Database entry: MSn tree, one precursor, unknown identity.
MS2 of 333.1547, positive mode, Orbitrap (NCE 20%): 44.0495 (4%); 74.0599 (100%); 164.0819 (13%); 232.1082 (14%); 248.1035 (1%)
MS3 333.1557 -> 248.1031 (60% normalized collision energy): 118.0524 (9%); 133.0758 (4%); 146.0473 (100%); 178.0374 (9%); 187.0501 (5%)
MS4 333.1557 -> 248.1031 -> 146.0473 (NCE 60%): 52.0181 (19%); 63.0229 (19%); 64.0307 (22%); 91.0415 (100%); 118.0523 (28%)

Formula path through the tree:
C16H21N4O4+ -(C4H7NO)-> C12H14N3O3+ -(C4H8NO2)-> C8H6N2O+
How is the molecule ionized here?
[M+H]+
Which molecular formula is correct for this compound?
C16H20N4O4
Report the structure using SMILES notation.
COCC(N)C(=O)Nc1ccc(OCc2noc(C3CC3)n2)cc1
